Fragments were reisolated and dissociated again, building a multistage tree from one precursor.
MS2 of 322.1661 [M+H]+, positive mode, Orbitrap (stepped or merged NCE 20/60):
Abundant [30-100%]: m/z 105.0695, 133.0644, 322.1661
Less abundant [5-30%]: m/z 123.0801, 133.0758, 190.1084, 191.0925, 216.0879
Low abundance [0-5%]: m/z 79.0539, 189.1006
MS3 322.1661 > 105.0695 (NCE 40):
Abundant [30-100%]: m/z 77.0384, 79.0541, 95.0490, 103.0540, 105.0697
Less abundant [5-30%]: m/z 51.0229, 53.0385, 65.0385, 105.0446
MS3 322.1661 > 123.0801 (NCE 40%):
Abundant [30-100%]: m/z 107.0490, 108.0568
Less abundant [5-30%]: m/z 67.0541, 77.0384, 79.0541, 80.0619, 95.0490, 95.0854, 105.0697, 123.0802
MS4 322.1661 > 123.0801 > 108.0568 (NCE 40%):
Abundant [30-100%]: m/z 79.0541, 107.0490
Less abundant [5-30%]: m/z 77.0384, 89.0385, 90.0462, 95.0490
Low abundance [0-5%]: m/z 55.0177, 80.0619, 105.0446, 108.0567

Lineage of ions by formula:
C18H20N5O+ -(C10H11N5O)-> C8H9+
Question: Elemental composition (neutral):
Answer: C18H19N5O
Question: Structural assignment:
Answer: Cc1ccc(C)c(C(=O)Nc2cnc(-n3nc(C)cc3C)nc2)c1
